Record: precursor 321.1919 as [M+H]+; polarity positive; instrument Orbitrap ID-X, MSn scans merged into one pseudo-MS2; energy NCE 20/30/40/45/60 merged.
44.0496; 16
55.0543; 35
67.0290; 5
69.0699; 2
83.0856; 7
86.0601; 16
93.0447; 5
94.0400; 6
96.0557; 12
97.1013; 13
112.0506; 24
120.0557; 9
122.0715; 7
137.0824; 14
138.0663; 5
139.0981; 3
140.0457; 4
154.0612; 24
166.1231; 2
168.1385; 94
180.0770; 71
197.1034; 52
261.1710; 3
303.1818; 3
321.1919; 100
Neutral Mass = 320.1848
Formula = C16H24N4O3
Smiles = COC(=O)c1nccc(NCCNC(=O)CC2CCCCC2)n1
